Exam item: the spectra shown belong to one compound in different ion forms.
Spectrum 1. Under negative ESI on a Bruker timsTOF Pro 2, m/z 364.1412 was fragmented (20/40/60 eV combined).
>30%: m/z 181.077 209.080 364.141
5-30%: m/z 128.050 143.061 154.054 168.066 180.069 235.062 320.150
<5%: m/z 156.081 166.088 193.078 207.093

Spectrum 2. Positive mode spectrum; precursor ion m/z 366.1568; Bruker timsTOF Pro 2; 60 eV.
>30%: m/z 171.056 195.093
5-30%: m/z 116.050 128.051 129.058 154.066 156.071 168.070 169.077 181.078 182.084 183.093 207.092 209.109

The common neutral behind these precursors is 365.1485 from 364.1412 as [M-H]-, 365.1495 from 366.1568 as [M+H]+.
Elemental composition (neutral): C19H19N5O3
Assign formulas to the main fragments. from the [M+H]+ precursor, 129.058 C9H7N+; 128.051 C9H6N+
Proposed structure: Cc1c(C(=O)N(C2CC2)C(C)C(=O)O)nnn1-c1cccc2ncccc12
